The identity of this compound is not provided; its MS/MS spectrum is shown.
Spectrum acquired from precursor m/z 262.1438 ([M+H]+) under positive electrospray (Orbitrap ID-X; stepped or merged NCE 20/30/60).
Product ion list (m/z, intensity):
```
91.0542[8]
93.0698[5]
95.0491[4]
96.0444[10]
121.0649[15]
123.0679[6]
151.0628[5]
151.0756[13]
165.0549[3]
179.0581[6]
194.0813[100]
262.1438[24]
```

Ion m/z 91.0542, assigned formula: C7H7+
What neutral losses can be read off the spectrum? C5H8 (isoprene (C5H8)) to 194.0813
Formula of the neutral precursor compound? C15H19NO3
Structural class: Isoindoles and derivatives / Isoindolines
Natural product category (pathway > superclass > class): Alkaloids; Pseudoalkaloids
Contained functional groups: lactam; methoxy; benzene ring; prenyl
Annotated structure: COc1c(C)c(OCC=C(C)C)cc2c1CNC2=O
Which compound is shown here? Zinnimidine
Which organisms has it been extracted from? Alternaria porri, Alternaria cichorii
